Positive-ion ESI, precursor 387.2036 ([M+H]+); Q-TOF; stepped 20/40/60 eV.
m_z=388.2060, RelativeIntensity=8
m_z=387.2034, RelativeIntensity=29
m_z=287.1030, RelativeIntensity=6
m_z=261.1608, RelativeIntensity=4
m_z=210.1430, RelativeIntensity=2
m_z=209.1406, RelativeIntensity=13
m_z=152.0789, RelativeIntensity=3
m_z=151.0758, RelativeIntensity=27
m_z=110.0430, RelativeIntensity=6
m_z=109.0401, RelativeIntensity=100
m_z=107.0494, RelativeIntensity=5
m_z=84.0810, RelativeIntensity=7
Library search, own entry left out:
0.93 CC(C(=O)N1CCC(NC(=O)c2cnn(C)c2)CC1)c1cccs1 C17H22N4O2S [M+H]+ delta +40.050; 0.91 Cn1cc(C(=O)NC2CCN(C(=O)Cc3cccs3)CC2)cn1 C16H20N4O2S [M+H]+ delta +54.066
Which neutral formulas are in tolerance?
C15H29F3N4O2S (0.0 ppm), C20H26N4O4 (+2.4 ppm), C14H28F2N4O6 (-3.5 ppm), C13H31N4O7P (+8.5 ppm); 79 CHNOPSFCl formulas within 10 ppm
Molecular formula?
C20H26N4O4
Any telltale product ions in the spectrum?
107.0494 = hydroxybenzyl, 84.0810 = tetrahydropyridinium (piperidine type)
Best-matching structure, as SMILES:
COc1ccc(CC(=O)N2CCC(NC(=O)c3cnn(C)c3)CC2)cc1OC
